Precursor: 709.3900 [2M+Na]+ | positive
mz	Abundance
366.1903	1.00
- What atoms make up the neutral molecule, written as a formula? C18H25N5O2
- Determine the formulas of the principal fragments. 366.1903 C18H25N5NaO2+
- Which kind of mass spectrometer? Bruker timsTOF Pro 2
- CE: 40 eV
- CCS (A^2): 264.8
